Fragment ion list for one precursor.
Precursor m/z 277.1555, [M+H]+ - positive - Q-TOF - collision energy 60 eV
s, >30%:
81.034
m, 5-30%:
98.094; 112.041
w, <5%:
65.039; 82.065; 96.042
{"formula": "C15H20N2O3", "smiles": "O=C(NC1CCCC1)C1CC(=O)N(Cc2ccco2)C1", "name": "N-cyclopentyl-1-[(furan-2-yl)methyl]-5-oxopyrrolidine-3-carboxamide"}
